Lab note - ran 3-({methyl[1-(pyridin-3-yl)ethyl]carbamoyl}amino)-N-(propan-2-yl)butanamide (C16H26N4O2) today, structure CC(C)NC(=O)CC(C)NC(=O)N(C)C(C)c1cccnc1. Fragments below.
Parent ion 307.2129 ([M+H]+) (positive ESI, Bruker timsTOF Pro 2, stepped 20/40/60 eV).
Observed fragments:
m_z = [77.039,78.035,79.055,80.050,86.060,106.066,108.081,128.108,129.066,137.108,143.082,145.134,171.113,206.130,248.141,307.214];
int = [4,8,4,7,5,100,11,4,5,51,4,11,56,6,16,4];
